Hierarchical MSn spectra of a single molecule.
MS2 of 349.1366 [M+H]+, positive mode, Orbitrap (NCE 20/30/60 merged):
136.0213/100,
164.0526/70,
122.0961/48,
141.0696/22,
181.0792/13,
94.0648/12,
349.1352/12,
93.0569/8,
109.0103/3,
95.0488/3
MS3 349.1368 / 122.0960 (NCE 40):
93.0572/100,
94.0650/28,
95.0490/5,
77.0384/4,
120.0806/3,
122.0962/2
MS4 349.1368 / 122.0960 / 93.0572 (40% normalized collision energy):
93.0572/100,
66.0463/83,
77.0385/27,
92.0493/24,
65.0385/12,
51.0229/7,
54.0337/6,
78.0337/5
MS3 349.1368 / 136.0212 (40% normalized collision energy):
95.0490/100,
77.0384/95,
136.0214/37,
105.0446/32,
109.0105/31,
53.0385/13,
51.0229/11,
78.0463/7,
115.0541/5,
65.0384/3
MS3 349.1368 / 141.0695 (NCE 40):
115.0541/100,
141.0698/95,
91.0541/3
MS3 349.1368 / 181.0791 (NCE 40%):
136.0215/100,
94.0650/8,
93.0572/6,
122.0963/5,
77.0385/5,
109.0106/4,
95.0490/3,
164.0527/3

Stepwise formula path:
C21H21N2OS+, minus C13H9NOS gives C8H12N+, minus C2H5 gives C6H7N+
C21H21N2OS+, minus C14H15NO gives C7H6NS+
C21H21N2OS+, minus C10H12N2OS gives C11H9+
C21H21N2OS+, minus C12H8O gives C9H13N2S+
Formula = C21H20N2OS
Smiles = CCN(C(=S)NC(=O)Cc1cccc2ccccc12)c1ccccc1
